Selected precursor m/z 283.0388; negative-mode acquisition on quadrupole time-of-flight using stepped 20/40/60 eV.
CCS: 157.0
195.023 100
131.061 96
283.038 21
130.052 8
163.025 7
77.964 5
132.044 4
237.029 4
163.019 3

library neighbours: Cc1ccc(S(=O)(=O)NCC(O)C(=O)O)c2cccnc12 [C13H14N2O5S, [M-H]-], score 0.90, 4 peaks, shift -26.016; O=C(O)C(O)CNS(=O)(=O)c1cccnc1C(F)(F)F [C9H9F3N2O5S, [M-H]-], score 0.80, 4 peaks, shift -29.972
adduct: [M-H]-
formula: C11H12N2O5S
rdbe: 7
groups: carboxylic acid; alcohol; nitrile; sulfonamide; benzene ring
smiles: O=C(O)C(O)CNS(=O)(=O)c1ccc(C#N)cc1C
